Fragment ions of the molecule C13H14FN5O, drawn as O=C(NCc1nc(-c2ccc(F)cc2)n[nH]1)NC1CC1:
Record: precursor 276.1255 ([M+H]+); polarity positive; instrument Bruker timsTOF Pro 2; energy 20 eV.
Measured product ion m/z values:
5-30% at m/z 219.0675 [C10H8FN4O+].
above 30% of base peak at m/z 176.0628 [C9H7FN3+],193.0890 [C9H10FN4+].
Ion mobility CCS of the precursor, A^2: 164.2
